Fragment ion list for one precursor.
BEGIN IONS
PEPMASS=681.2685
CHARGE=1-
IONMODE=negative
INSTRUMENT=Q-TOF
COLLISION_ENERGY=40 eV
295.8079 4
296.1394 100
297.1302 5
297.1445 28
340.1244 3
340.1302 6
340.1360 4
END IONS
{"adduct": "[2M-H]-", "formula": "C18H19N3O4", "name": "5-(3,5-dimethyl-1-propyl-1H-pyrazole-4-amido)-1-benzofuran-2-carboxylic acid", "smiles": "CCCn1nc(C)c(C(=O)Nc2ccc3oc(C(=O)O)cc3c2)c1C"}
